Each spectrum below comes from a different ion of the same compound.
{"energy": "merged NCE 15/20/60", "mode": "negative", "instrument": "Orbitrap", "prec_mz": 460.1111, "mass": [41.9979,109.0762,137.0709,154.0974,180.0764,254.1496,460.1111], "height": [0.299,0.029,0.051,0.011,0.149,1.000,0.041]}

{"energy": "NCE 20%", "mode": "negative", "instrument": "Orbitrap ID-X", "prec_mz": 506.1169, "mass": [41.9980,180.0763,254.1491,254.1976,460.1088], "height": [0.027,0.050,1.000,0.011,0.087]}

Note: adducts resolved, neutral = 461.1184 from 460.1111 as [M-H]-, 461.1187 from 506.1169 as [M+HCOO]-.
FORMULA	C19H25ClFN3O5S
CLASS	Benzenoids > Benzene and substituted derivatives > Halobenzenes
SMILES	CCC(C)C(NC(=O)OC(C)(C)C)c1nnc(S(=O)(=O)Cc2c(F)cccc2Cl)o1
